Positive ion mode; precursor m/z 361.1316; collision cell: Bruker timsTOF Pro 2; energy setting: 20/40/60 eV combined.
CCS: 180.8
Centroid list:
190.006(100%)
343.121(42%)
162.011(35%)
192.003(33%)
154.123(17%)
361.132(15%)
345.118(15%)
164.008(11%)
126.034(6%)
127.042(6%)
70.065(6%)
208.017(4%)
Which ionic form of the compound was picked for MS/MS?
[M+H]+
Based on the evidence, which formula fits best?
C19H21ClN2O3
Resolved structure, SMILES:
C1CC(C2COCCC2O)N(C(=O)c2ccc(Cl)c3cccnc23)C1
Molecule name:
3-[1-(5-chloroquinoline-8-carbonyl)pyrrolidin-2-yl]oxan-4-ol
